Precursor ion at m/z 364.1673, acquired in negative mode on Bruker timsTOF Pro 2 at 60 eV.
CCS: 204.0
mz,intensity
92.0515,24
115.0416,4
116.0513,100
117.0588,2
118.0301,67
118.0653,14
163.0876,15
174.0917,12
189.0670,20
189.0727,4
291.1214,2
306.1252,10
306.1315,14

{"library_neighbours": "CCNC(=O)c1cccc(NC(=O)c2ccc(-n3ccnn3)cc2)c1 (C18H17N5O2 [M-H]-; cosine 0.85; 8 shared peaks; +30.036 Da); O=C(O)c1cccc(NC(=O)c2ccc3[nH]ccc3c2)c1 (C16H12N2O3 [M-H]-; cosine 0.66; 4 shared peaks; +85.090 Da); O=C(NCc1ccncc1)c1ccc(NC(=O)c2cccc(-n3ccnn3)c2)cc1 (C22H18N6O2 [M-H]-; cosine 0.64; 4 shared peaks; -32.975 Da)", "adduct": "[M-H]-", "formula": "C21H23N3O3", "groups": "amide; benzene ring", "smiles": "CCNC(=O)c1cccc(NC(=O)c2ccc3c(c2)CCN3C(=O)CC)c1", "name": "N-[3-(ethylcarbamoyl)phenyl]-1-propanoyl-2,3-dihydro-1H-indole-5-carboxamide"}
